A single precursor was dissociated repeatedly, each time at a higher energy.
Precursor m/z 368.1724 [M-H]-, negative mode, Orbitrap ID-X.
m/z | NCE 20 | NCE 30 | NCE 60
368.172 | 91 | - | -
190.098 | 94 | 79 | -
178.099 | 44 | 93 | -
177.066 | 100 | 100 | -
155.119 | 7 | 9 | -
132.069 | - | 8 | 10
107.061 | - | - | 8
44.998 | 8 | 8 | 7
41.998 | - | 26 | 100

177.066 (C9H9N2O2-) is most intense at low collision energy but is overtaken by 41.998 (CNO-) at high collision energy.
Question: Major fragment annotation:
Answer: 190.098 C10H12N3O-, 178.099 C9H12N3O-, 177.066 C9H9N2O2-, 41.998 CNO-
Question: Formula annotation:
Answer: C19H23N5O3
Question: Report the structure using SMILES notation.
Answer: Cn1c(C2C(C3CC3)CCN2C(=O)c2cnc3c(c2)CCOC3)n[nH]c1=O
